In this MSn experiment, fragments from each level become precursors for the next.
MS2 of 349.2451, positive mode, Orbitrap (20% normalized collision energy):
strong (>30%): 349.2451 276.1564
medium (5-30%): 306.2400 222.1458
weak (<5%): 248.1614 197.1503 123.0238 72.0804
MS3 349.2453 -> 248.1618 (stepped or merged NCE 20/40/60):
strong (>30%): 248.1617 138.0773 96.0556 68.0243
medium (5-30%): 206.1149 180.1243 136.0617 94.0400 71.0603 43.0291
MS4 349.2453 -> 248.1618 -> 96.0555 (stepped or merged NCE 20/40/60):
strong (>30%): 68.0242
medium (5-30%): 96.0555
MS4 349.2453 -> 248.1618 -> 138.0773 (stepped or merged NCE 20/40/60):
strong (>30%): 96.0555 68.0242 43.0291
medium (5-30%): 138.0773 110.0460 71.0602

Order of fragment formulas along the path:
C16H29N8O+ -(C5H11NO)-> C11H18N7+ -(C6H10N2)-> C5H8N5+
{"adduct": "[M+H]+", "formula": "C16H28N8O", "smiles": "CCNc1nc(NC(C)C)nc(N(C#N)C(C)C(=O)N(CC)CC)n1"}
